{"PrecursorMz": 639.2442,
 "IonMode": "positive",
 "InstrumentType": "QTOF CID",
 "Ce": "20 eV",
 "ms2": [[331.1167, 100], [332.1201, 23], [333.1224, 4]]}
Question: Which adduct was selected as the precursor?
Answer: [2M+Na]+
Question: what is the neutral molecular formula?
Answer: C17H16N4O2
